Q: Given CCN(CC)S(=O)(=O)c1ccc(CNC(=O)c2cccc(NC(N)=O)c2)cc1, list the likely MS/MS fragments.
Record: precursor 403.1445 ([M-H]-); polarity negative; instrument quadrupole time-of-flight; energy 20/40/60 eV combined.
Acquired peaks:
104.0489  83 (C7H6N-)
165.9953  117 (C7H4NO2S-)
168.0125  193 (C7H6NO2S-)
224.0970  138
332.1117  195
360.1406  580 (C18H22N3O3S-)
386.1163  327 (C19H20N3O4S-)
403.1429  1000 (C19H23N4O4S-)
CCS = 190.0
